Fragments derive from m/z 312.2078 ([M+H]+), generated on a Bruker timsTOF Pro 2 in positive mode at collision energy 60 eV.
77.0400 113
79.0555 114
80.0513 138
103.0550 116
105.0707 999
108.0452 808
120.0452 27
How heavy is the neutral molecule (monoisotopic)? 311.1998
Formula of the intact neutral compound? C19H25N3O
What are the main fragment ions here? 108.0452 C6H6NO+, 105.0707 C8H9+, 103.0550 C8H7+, 80.0513 C5H6N+, 79.0555 C6H7+, 77.0400 C6H5+
Propose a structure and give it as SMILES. Cc1ccc(CN2CCCN(C(=O)c3c[nH]cc3C)CC2)cc1
Q: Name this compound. 1-(4-methyl-1H-pyrrole-3-carbonyl)-4-[(4-methylphenyl)methyl]-1,4-diazepane
